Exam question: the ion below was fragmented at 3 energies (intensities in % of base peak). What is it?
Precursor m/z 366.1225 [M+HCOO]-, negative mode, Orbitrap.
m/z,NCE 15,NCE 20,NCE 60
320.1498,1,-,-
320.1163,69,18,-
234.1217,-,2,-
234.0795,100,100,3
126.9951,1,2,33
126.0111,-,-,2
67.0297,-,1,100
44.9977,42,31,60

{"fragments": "320.1163 C16H19ClN3O2-, 126.9951 C6H4ClO-, 67.0297 C3H3N2-", "formula": "C16H20ClN3O2", "smiles": "CC(C)(Oc1ccc(Cl)cc1)C(=O)NCCCn1ccnc1"}
